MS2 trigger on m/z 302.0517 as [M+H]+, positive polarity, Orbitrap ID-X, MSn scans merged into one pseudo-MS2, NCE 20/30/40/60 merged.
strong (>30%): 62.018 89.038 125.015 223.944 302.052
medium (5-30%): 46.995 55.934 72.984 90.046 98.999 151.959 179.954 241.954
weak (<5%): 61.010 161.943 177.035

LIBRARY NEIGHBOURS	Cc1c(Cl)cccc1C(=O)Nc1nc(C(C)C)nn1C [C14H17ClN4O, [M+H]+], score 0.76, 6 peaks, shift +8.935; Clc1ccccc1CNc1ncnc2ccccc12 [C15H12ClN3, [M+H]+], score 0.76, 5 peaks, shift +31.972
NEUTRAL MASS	301.0440
FORMULA	C15H12ClN3S
FRAGMENTS	125.015 C7H6Cl+, 90.046 C7H6+, 89.038 C7H5+
DIAGNOSTIC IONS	125.015 = chlorobenzyl
SMILES	Clc1cccc(CSc2ncn(-c3ccccc3)n2)c1
